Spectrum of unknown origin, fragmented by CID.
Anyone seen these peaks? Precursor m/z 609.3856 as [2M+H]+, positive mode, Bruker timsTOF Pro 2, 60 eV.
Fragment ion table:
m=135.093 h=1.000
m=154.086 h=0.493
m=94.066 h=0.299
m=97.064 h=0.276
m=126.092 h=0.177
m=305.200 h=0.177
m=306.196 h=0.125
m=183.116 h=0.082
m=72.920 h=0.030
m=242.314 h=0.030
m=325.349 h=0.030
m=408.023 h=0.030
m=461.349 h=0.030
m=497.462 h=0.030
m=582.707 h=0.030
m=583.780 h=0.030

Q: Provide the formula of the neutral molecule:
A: C16H24N4O2
Q: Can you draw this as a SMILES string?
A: Cn1nc(C2CC2)cc1CNC(=O)C12CNCC1CCOC2
